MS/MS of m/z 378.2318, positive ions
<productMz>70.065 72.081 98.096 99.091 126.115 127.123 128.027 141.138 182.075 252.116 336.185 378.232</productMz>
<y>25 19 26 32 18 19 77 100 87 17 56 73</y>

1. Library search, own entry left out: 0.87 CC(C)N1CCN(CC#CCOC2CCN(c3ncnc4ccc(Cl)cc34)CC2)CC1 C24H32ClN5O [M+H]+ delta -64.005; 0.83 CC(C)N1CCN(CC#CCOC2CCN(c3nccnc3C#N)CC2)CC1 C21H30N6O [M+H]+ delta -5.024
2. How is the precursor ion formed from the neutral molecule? [M+H]+
3. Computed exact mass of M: 377.2249
4. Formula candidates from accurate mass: C17H33FN3O3P (+0.4 ppm), C19H31N5OS (-1.1 ppm), C19H37ClNO2P (-1.4 ppm), C16H29F2N5O3 (+1.8 ppm); 16 CHNOPSFCl formulas within 5 ppm
5. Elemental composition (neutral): C19H31N5OS
6. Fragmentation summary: 336.185 C16H26N5OS+; 182.075 C8H12N3S+; 141.138 C8H17N2+; 128.027 C4H6N3S+; 127.123 C7H15N2+; 99.091 C5H11N2+; 98.096 C6H12N+; 70.065 C4H8N+
7. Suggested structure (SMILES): Cc1nnc(N2CCC(OCC#CCN3CCN(C(C)C)CC3)CC2)s1
8. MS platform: Orbitrap ID-X
9. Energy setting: NCE 45
